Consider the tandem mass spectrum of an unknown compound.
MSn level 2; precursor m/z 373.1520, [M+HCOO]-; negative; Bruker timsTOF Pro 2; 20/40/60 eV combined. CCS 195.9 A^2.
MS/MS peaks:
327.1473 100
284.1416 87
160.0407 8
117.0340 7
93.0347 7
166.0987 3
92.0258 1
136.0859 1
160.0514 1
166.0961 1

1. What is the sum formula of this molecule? C17H20N4O3
2. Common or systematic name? 3-(2,3-dihydro-1-benzofuran-3-yl)-1-{1-[(oxolan-2-yl)methyl]-1H-pyrazol-4-yl}urea
3. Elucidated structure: O=C(Nc1cnn(CC2CCCO2)c1)NC1COc2ccccc21
